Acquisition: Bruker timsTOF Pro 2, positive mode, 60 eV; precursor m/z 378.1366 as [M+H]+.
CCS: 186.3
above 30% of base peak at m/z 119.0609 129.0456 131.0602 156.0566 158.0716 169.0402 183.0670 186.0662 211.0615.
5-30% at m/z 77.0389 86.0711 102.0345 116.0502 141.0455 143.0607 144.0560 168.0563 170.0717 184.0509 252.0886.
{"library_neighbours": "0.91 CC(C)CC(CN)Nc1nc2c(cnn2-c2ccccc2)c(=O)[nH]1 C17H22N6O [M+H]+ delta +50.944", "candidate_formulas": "C20H16FN5O2 (+1.4 ppm), C12H20FN7O4S (+3.1 ppm), C9H25Cl2N9OS (+3.6 ppm), C10H22F3N7OS2 (+3.7 ppm), C20H25ClNO2P (-4.8 ppm); 102 CHNOPSFCl formulas within 10 ppm", "formula": "C20H16FN5O2", "precursor_ion": "C20H17FN5O2+", "fragments": "211.0615 C11H7N4O+, 183.0670 C10H7N4+, 77.0389 C6H5+", "diagnostic_ions": "77.0389 = phenyl", "smiles": "O=c1[nH]c(N2CCOc3cccc(F)c3C2)nc2c1cnn2-c1ccccc1"}
